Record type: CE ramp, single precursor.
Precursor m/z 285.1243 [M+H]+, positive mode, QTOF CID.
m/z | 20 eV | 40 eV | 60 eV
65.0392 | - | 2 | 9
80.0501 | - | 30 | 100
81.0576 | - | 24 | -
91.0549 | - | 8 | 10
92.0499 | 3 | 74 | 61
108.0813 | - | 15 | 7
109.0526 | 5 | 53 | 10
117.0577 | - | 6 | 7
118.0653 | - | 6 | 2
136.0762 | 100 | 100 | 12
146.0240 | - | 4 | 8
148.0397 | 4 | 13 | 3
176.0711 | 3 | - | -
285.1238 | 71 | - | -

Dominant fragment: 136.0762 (C8H10NO+) at low energy, 80.0501 (C5H6N+) at high energy.
1. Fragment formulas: 148.0397 C8H6NO2+; 136.0762 C8H10NO+; 109.0526 C6H7NO+; 108.0813 C7H10N+; 92.0499 C6H6N+; 81.0576 C5H7N+; 80.0501 C5H6N+
2. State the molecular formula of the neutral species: C16H16N2O3
3. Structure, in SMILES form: n1(CCOc2ccc(C#N)cc2OC)ccc(C)cc1=O
